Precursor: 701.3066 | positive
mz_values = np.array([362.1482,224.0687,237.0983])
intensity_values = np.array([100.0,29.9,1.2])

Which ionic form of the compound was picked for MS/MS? [2M+Na]+. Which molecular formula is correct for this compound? C19H21N3O3. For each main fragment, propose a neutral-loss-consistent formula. 362.1482 C19H21N3NaO3+; 224.0687 C12H11NNaO2+. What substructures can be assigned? amide, methoxy, benzene ring, pyridine, pyrrolidine. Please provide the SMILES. COc1ccnc(N(C)C(=O)C2CCCN2C(=O)c2ccccc2)c1. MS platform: Bruker timsTOF Pro 2. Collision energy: 60 eV. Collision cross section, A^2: 260.2.
